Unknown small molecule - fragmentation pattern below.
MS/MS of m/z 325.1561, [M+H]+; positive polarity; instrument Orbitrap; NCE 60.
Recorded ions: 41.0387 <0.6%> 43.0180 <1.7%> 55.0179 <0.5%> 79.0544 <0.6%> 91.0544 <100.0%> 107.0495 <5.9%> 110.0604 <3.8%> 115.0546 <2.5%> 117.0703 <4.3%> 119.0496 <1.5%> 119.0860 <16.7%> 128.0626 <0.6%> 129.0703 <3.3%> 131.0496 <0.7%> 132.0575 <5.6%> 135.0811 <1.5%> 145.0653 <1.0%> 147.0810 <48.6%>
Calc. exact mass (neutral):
324.1474
Label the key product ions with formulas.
147.0810 C10H11O+; 132.0575 C9H8O+; 119.0860 C9H11+; 107.0495 C7H7O+; 91.0544 C7H7+
State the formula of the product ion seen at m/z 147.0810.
C10H11O+
Lost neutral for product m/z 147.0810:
C9H10N2O2
Which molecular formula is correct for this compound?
C19H20N2O3
In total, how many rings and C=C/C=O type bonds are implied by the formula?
11
Which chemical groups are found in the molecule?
amide, methoxy, benzene ring, pyridine
Annotated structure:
C1(C(=O)N2CC(Oc3ccncc3)C2)(c2ccccc2OC)CC1
